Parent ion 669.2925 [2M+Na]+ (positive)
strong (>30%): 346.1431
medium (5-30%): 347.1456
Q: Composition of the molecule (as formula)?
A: C20H21NO3
Q: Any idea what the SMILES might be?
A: c1cccc(CCC(=O)N2Cc3ccccc3C2CC)c1C(=O)O
Q: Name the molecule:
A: 2-[3-(1-ethyl-2,3-dihydro-1H-isoindol-2-yl)-3-oxopropyl]benzoic acid
Q: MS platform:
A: Bruker timsTOF Pro 2
Q: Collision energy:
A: stepped 20/40/60 eV
Q: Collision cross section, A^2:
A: 260.3
